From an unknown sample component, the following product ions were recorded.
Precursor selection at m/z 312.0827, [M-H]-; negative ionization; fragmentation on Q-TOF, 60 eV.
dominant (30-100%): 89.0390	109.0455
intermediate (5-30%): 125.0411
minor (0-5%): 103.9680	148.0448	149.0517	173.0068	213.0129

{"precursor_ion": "C13H15FN3O3S-", "formula": "C13H16FN3O3S", "rdbe": "7", "smiles": "Cc1ccc(S(=O)(=O)Nc2noc(C(C)(C)C)n2)cc1F"}
